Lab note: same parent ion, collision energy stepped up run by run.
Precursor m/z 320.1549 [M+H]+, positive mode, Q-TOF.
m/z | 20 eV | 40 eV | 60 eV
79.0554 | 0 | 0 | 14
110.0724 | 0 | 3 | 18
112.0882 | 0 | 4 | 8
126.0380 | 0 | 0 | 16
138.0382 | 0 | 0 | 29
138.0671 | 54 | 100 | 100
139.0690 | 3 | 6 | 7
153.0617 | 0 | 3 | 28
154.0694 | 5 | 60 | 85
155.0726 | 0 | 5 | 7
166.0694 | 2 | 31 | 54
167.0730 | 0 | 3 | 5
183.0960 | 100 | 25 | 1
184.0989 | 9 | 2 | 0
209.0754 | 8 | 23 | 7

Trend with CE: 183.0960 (C9H15N2S+) dominant early, 138.0671 (C6H8N3O+) dominant late.
Fragments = 209.0754 C10H13N2OS+, 183.0960 C9H15N2S+, 166.0694 C9H12NS+, 154.0694 C8H12NS+, 153.0617 C8H11NS+, 138.0671 C6H8N3O+, 138.0382 C7H8NS+, 126.0380 C6H8NS+
Formula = C15H21N5OS
Name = 3-(1,3-dimethyl-1H-pyrazol-5-yl)-1-[2-(4,5,6,7-tetrahydro-1,3-benzothiazol-2-yl)ethyl]urea
Smiles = Cc1cc(NC(=O)NCCc2nc3c(s2)CCCC3)n(C)n1
